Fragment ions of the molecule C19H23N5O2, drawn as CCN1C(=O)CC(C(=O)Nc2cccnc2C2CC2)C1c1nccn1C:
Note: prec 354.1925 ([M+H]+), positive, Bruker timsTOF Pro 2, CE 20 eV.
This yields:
+++, >30%	354.1936 [C19H24N5O2+]
++, 5-30%	83.0613 [C4H7N2+],138.1037 [C7H12N3+],194.1296 [C10H16N3O+],217.0982 [C12H13N2O2+],220.1090 [C11H14N3O2+],272.1399 [C15H18N3O2+],309.1368 [C17H17N4O2+]
Ion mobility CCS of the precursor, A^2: 191.3
